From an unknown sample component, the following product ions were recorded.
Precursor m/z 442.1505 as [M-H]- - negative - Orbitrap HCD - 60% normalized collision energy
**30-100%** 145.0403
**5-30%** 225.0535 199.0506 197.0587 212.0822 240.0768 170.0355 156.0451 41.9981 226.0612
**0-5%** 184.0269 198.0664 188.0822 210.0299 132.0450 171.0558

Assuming [M-H]-, subtracting the adduct gives 442.1505 + 1.0073 = 443.1578 Da for the neutral.
Note: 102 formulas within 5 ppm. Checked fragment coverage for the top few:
C19H21F4N5O3 -0.6 ppm, 100%
C18H22N9O3P -1.2 ppm, 100%
C19H22ClN9O2 -1.6 ppm, 100%
C24H21N5O4 -3.6 ppm, 100%
Candidate C24H21N5O4 preferred (-3.6 ppm, RDBE 17); candidates such as C19H21F4N5O3 achieve the same coverage only with more heteroatom kinds.
Assign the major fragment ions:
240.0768 C13H10N3O2-, loss of C11H10N2O2
226.0612 C12H8N3O2-, loss of C12H12N2O2
212.0822 C12H10N3O-, loss of C12H10N2O3
199.0506 C11H7N2O2-, loss of C13H13N3O2
198.0664 C11H8N3O-, loss of C13H12N2O3
170.0355 C9H4N3O-, loss of C15H16N2O3
156.0451 C10H6NO-, loss of C14H14N4O3
145.0403 C8H5N2O-, loss of C16H15N3O3
41.9981 CNO-, loss of C23H20N4O3; cyanate
Interpreted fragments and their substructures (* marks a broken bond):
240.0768 *CC1C(=O)NC(*)(C)c2nc3ccccc3c(=O)n21
226.0612 *C1C(=O)NC(*)(C)c2nc3ccccc3c(=O)n21
199.0506 *N1C(C)C(=O)N2c3ccccc3C(*)(O)C21
145.0403 *c1nc2ccccc2c(=O)n1*
NPClassifier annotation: Alkaloids > Anthranilic acid alkaloids > Quinazoline alkaloids
Identified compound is BRD-K35234321-001-01-9; C24H21N5O4; CC1C(=O)N2c3ccccc3C3(O)CC4C(=O)NC(C)(c5nc6ccccc6c(=O)n54)N1C23
